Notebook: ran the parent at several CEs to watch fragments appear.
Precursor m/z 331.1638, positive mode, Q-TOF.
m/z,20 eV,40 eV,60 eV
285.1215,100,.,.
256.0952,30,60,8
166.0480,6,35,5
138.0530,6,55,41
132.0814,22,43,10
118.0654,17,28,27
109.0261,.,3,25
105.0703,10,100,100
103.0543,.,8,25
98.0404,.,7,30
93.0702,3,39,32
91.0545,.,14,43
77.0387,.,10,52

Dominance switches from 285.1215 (C14H16F3N2O+) to 105.0703 (C8H9+) across the collision energy range.
Adduct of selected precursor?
[M+H]+
Which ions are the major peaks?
285.1215 C14H16F3N2O+; 256.0952 C13H13F3NO+; 166.0480 C6H7F3NO+; 138.0530 C5H7F3N+; 118.0654 C8H8N+; 109.0261 C4H4F3+; 105.0703 C8H9+; 103.0543 C8H7+
Molecular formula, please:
C16H21F3N2O2
Any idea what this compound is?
(3S,4S)-N-{[2-(ethoxymethyl)phenyl]methyl}-4-(trifluoromethyl)pyrrolidine-3-carboxamide
Which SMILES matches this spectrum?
CCOCc1ccccc1CNC(=O)C1CNCC1C(F)(F)F
